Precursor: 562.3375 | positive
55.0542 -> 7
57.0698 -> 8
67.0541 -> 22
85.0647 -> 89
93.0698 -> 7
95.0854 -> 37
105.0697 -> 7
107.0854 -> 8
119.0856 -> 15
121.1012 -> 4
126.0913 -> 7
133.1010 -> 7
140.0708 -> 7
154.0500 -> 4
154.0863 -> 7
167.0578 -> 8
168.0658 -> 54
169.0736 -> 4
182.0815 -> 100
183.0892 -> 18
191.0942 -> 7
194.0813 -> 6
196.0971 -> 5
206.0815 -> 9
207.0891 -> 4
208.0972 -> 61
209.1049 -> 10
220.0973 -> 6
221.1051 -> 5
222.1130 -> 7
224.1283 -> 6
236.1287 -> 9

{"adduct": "[M+H]+", "candidate_formulas": "C31H47NO8 (+0.1 ppm), C34H50Cl2FN (-0.4 ppm), C22H49F2N7O3S2 (-0.7 ppm), C32H43N5O4 (-2.3 ppm), C22H47ClF3N9S (-2.4 ppm); 92 CHNOPSFCl formulas within 5 ppm", "formula": "C31H47NO8", "fragments": "208.0972 C11H14NO3+; 183.0892 C9H13NO3+; 182.0815 C9H12NO3+; 168.0658 C8H10NO3+; 119.0856 C9H11+; 95.0854 C7H11+; 85.0647 C5H9O+; 67.0541 C5H7+", "smiles": "CC=C(C)C(O)C(C)C=C(C)C=CCC(C)=CCc1nc(OC)c(OC)c(OC2OC(C)C(O)C(O)C2O)c1C", "name": "3'-Deoxytalopiericidin A1", "instrument": "Orbitrap ID-X", "collision_energy": "NCE 60%"}
